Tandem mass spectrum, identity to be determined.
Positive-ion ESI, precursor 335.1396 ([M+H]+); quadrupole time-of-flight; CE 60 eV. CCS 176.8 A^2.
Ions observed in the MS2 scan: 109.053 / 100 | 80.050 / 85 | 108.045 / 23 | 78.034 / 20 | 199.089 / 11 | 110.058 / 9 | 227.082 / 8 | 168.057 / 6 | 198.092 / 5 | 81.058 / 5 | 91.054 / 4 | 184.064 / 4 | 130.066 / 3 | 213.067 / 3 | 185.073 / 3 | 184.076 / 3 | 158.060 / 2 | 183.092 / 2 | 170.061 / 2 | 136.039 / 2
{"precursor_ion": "C20H19N2O3+", "fragments": "199.089 C12H11N2O+, 109.053 C6H7NO+, 108.045 C6H6NO+, 80.050 C5H6N+, 78.034 C5H4N+", "formula": "C20H18N2O3", "smiles": "Cc1ccc(Oc2ccccc2NC(=O)c2ccn(C)c(=O)c2)cc1"}
